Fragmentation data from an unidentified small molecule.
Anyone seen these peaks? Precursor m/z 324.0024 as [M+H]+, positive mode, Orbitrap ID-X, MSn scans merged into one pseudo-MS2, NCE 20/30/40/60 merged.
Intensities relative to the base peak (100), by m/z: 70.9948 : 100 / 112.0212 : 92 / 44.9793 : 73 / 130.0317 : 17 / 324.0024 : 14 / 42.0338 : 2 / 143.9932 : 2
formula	C13H10ClN3OS2
rdbe	10
groups	thioether; benzene ring; thiazole; aryl chloride
smiles	Cc1nc(CSc2nnc(-c3ccc(Cl)cc3)o2)cs1
